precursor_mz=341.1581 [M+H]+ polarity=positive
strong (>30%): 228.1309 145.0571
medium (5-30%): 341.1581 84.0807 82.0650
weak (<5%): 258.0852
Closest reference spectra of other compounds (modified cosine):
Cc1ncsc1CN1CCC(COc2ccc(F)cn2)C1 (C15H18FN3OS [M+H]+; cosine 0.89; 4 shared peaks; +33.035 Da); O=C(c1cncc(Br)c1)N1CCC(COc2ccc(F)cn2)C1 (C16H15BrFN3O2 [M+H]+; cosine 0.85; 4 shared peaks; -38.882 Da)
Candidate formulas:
C16H19F3N4O (-0.8 ppm), C19H18F2N4 (+2.6 ppm), C17H24O7 (-4.1 ppm); 26 CHNOPSFCl formulas within 5 ppm
Identify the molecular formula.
C16H19F3N4O
Candidate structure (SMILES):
Fc1cccnc1OC1CCN(Cc2cnn(CC(F)F)c2)CC1
MS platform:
Orbitrap ID-X
Energy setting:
20% (normalized)
